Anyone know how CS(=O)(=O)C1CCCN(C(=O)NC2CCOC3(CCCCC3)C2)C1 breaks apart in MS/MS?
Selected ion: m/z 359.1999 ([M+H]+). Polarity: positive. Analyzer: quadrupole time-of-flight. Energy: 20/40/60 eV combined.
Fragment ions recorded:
m/z        intensidad asignación
84.082     14         C5H10N+
93.071     5          C7H9+
128.071    18         C6H10NO2+
135.118    8          C10H15+
153.128    12         C10H17O+
164.075    19         C6H14NO2S+
190.054    82         C7H12NO3S+
207.080    100
233.096    10
245.097    7          C10H17N2O3S+
263.106    24         C10H19N2O4S+
359.200    42         C17H31N2O4S+
Ion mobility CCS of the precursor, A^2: 178.9
